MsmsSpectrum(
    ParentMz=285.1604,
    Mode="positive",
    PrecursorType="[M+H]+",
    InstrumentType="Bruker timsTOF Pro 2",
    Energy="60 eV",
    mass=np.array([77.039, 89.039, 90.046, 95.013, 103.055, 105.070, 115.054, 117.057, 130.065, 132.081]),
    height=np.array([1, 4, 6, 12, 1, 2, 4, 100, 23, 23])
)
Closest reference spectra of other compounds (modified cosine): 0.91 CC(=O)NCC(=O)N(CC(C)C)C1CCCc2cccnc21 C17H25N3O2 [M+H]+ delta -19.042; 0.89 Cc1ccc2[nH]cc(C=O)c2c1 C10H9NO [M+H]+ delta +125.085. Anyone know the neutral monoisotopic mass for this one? 284.1525. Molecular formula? C17H20N2O2. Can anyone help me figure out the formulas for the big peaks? 132.081 C9H10N+, 130.065 C9H8N+, 117.057 C8H7N+. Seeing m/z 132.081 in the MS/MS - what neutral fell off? C8H11NO2. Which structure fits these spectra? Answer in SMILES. CC(C)N(C(=O)c1ccoc1)C1CCCc2cccnc21.
